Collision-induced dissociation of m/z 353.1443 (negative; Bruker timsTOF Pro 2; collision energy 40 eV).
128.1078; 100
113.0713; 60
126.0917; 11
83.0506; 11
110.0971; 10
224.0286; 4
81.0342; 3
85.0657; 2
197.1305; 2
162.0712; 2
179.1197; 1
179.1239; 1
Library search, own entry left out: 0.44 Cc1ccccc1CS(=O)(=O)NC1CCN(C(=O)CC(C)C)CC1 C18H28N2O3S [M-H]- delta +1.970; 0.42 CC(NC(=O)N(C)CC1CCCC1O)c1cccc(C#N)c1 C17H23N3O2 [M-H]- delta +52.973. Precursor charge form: [M-H]-. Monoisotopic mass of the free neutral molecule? 354.1510. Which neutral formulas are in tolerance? C18H24ClFN2O2 (+1.5 ppm), C17H24FN2O3P (+2.0 ppm), C8H19F5N8O2 (-10.0 ppm); 66 CHNOPSFCl formulas within 10 ppm. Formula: C18H24ClFN2O2. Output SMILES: CN(CC1(O)CCCC1)C(=O)NC1CC(c2ccc(F)c(Cl)c2)C1.
